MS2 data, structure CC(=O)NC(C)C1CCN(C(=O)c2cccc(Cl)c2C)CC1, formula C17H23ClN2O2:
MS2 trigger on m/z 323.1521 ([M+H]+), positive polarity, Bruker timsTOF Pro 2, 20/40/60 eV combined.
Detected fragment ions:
dominant (>30%) | 153.0108	125.0157	323.1529
intermediate (5-30%) | 112.1125	89.0389	99.0001
minor (<5%) | 264.1149
Ion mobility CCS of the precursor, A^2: 174.0
